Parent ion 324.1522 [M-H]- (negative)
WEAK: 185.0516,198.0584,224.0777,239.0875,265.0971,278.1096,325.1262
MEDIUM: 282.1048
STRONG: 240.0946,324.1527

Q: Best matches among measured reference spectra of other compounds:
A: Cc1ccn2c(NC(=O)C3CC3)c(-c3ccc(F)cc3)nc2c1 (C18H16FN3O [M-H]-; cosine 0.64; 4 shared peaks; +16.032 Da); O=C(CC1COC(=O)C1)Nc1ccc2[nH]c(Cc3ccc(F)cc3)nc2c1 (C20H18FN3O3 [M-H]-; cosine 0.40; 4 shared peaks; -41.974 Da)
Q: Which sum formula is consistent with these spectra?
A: C19H20FN3O
Q: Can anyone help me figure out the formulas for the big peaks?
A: 282.1048 C16H13FN3O-; 240.0946 C14H11FN3-; 224.0777 C14H9FN2-
Q: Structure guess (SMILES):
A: CC(=O)Nc1c(C)cccc1-c1nc2ccc(F)cc2n1C(C)C
Q: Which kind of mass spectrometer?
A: Bruker timsTOF Pro 2
Q: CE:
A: 20/40/60 eV combined
Q: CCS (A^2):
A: 175.9
